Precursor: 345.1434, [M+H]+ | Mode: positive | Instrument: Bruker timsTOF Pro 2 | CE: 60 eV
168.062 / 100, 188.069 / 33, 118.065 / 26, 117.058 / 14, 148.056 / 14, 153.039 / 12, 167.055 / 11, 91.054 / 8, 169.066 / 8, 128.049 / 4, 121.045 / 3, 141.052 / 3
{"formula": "C16H19F3N2O3", "fragments": "188.069 C9H9F3N+; 168.062 C9H8F2N+; 148.056 C9H7FN+; 118.065 C8H8N+; 117.058 C8H7N+", "smiles": "CC(C)(C(=O)N1CCCC(C(=O)O)C1)c1cccc(C(F)(F)F)n1", "name": "1-{2-methyl-2-[6-(trifluoromethyl)pyridin-2-yl]propanoyl}piperidine-3-carboxylic acid"}
